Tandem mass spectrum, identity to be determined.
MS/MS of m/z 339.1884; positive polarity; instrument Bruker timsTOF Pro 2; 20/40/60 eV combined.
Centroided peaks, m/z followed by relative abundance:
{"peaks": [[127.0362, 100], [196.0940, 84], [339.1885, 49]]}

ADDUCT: [M+H]+
NEUTRAL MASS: 338.1806
PRECURSOR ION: C18H25F2N2O2+
FRAGMENTS: 196.0940 C11H12F2N+; 127.0362 C7H5F2+
FORMULA: C18H24F2N2O2
RDBE: 7
GROUPS: amide; tertiary amine; benzene ring; pyrrolidine; aryl fluoride
SMILES: O=C(NCC1CCOCC1)C1CCCN1Cc1c(F)cccc1F
NAME: 1-[(2,6-difluorophenyl)methyl]-N-[(oxan-4-yl)methyl]pyrrolidine-2-carboxamide
